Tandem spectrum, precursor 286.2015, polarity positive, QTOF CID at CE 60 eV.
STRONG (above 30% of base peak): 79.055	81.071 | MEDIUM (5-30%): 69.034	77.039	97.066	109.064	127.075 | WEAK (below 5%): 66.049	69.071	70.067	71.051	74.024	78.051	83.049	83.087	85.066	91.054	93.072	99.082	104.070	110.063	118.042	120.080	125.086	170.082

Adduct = [M+H]+
Formula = C15H27NO4
Fragments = 81.071 C6H9+; 79.055 C6H7+; 77.039 C6H5+
Rdbe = 3
Smiles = CC1CC(C(=O)N(CC(=O)OCC)C(C)(C)C)CCO1
